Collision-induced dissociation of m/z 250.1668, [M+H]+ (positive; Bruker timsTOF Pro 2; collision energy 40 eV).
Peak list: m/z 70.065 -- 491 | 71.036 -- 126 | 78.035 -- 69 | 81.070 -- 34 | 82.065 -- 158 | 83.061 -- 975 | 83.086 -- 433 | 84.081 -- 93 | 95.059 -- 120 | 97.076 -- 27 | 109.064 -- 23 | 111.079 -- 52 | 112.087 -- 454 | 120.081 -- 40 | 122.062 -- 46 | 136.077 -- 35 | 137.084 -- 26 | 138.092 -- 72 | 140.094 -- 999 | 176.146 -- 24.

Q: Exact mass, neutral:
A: 249.1590
Q: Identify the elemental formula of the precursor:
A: C12H20N5O+
Q: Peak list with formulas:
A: 140.094 C5H10N5+, 138.092 C8H12NO+, 84.081 C5H10N+, 83.086 C6H11+, 82.065 C5H8N+, 78.035 C5H4N+, 71.036 CH3N4+, 70.065 C4H8N+
Q: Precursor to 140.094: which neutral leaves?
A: C7H10O
Q: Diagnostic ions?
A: 70.065 = pyrrolinium (proline/pyrrolidine immonium)
Q: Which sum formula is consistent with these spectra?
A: C12H19N5O
Q: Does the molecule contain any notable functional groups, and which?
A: amide; pyrrolidine
Q: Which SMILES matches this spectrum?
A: n1n[nH]c(C2CCCN2C(=O)C2CC(C)(C)C2)n1
